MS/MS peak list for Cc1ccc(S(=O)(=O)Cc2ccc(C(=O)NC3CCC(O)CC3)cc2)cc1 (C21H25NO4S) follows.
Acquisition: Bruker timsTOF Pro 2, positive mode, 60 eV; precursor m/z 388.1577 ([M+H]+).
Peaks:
m/z (Th),Relative intensity,Annotation
77.039,7.0,C6H5+
79.054,17.0,C6H7+
81.070,20.0,C6H9+
89.038,9.5,C7H5+
90.047,52.8,C7H6+
92.062,18.2,C7H8+
106.065,100.0,C7H8N+
111.027,2.4,C6H7S+
118.042,88.6,C8H6O+
134.060,25.0,C8H8NO+
135.068,42.6,C8H9NO+
139.021,7.2,C7H7OS+
Ion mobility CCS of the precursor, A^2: 208.0
